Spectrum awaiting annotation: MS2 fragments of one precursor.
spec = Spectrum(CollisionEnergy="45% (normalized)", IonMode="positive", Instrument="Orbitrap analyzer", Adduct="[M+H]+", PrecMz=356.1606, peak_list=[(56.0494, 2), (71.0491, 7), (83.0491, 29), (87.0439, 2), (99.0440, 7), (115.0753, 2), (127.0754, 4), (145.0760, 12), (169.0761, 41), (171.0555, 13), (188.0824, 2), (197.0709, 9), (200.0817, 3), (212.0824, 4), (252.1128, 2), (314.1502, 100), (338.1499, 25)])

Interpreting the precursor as [M+H]+ gives M = 356.1606 - 1.0073, i.e. 355.1533 Da.
There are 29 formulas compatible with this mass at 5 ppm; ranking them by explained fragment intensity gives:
C19H21N3O4 +0.3 ppm, 98%
C10H23FN7O4P 0.0 ppm, 96%
C12H21N9O2S -1.6 ppm, 94%
C17H23F2N3OS +0.9 ppm, 88%
The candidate C19H21N3O4 wins on explained fragment intensity; error +0.3 ppm, RDBE 11.
Top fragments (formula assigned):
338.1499 C19H20N3O3+, loss of water (H2O)
314.1502 C17H20N3O3+, loss of ketene (C2H2O)
197.0709 C12H9N2O+, loss of C7H13NO3
171.0555 C10H7N2O+, loss of C9H15NO3
169.0761 C11H9N2+, loss of C8H13NO4
145.0760 C9H9N2+, loss of C10H13NO4
99.0440 C5H7O2+, loss of C14H15N3O2
83.0491 C5H7O+, loss of C14H15N3O3
71.0491 C4H7O+, loss of C15H15N3O3
Fragments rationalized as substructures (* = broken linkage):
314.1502 *Nc1cccc2c(C(=O)N3CCC4(CC3)OCCO4)ccnc12
145.0760 *Nc1cccc2c(*)ccnc12
On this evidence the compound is N-(4-{1,4-DIOXA-8-AZASPIRO[4.5]DECANE-8-CARBONYL}QUINOLIN-8-YL)ACETAMIDE (C19H21N3O4), SMILES CC(=O)Nc1cccc2c(C(=O)N3CCC4(CC3)OCCO4)ccnc12.
Assign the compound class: Organoheterocyclic compounds > Quinolines and derivatives
